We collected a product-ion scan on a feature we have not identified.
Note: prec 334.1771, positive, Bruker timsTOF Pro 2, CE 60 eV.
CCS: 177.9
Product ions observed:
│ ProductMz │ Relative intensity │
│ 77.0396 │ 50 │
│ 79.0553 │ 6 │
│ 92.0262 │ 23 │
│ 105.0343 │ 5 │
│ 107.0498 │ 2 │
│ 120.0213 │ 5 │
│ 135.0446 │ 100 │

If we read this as [M+H]+, the neutral should be 334.1771 - 1.0073 = 333.1698 Da.
Elemental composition C17H23N3O4 (+2.9 ppm, RDBE 8), picked from 32 formulas within 10 ppm.
Formulas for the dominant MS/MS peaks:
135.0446 C8H7O2+, loss of C9H17N3O2; methylenedioxybenzyl or methoxybenzoyl
105.0343 C7H5O+, loss of C10H19N3O3; benzoyl
79.0553 C6H7+, loss of C11H17N3O4
77.0396 C6H5+, loss of C11H19N3O4; phenyl
Answer: 3-[4-(2-methoxybenzoyl)piperazin-1-yl]oxolane-3-carboxamide; C17H23N3O4; c1(OC)ccccc1C(=O)N1CCN(C2(C(N)=O)CCOC2)CC1
